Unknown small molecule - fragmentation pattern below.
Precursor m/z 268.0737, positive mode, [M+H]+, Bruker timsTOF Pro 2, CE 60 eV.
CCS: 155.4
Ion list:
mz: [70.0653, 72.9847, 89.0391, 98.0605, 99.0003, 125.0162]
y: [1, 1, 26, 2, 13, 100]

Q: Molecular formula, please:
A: C13H14ClNO3
Q: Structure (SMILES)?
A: O=C(O)C1CCN(C(=O)Cc2ccccc2Cl)C1
